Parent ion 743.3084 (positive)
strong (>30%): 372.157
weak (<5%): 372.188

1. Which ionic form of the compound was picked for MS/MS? [2M+H]+
2. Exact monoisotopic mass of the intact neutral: 371.1513
3. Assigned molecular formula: C19H22ClN5O
4. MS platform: Bruker timsTOF Pro 2
5. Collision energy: 60 eV
6. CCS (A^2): 293.4
